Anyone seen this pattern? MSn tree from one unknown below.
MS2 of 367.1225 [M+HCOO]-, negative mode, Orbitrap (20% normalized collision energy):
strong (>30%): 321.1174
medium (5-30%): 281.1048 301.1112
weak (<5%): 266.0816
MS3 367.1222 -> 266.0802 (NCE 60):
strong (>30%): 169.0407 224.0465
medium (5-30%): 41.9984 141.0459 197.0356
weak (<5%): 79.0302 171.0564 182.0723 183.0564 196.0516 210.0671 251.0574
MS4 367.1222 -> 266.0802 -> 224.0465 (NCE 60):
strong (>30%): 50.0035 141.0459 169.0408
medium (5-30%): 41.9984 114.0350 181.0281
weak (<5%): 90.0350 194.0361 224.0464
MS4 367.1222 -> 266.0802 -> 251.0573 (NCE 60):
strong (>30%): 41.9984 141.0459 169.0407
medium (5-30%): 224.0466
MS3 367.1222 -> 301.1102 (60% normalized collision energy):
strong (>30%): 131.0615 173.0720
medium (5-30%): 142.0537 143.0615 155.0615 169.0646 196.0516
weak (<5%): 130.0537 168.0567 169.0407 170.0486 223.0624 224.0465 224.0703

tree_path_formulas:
C16H17F2N4O4- -(C2H7F2O2)-> C14H10N4O2- -(C2H4N)-> C12H6N3O2-
C16H17F2N4O4- -(C2H7F2O2)-> C14H10N4O2- -(CH3)-> C13H7N4O2-
C16H17F2N4O4- -(CH3FO2)-> C15H14FN4O2-
Candidate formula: C15H16F2N4O2. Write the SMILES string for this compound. CC(=O)Nc1cc(C(=O)Nc2cnn(C)c2C(F)F)ccc1C.
